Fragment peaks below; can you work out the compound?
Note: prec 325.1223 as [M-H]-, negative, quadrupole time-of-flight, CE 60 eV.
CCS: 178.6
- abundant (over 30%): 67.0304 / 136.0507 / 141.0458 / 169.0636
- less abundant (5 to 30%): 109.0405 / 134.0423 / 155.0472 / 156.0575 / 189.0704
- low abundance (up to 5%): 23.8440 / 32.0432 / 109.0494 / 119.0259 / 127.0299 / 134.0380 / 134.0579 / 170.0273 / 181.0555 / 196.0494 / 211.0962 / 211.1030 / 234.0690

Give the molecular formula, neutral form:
C16H15FN6O
Functional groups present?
amide; benzene ring; pyrazole; aryl fluoride
Give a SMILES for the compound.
O=C(c1cc[nH]n1)N1CCn2c(Cc3ccccc3F)nnc2C1
